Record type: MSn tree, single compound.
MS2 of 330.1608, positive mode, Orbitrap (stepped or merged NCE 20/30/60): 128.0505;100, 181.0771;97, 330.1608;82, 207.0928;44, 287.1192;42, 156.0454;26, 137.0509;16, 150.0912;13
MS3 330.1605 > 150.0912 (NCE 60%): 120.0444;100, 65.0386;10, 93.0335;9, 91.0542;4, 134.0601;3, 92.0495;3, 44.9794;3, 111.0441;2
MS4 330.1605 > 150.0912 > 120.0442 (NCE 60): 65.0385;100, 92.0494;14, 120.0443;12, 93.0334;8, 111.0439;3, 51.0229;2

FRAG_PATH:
C18H21FN3O2+ -(C9H9FN2O)-> C9H12NO+ -(C2H6)-> C7H6NO+
Adduct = [M+H]+
Formula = C18H20FN3O2
Smiles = COc1ccccc1N1CCN(C(=O)c2ccc(F)c(C)n2)CC1
